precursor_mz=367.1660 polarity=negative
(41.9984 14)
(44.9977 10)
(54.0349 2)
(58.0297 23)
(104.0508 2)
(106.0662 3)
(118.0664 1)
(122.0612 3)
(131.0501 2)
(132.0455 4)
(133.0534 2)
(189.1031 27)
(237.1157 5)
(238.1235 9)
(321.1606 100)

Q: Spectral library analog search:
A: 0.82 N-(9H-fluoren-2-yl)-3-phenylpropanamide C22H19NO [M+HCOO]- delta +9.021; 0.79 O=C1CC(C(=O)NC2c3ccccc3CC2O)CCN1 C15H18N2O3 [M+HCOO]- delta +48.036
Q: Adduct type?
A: [M+HCOO]-
Q: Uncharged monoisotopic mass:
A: 322.1681
Q: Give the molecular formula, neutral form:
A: C20H22N2O2
Q: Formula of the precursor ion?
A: C21H23N2O4-
Q: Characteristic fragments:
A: 41.9984 = cyanate
Q: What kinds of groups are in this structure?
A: amide, benzene ring
Q: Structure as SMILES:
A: O=C(CCc1ccccc1)Nc1ccc(CC(=O)NC2CC2)cc1
Q: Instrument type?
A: Orbitrap ID-X, MSn scans merged into one pseudo-MS2
Q: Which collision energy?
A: NCE 15/20/40/60 merged
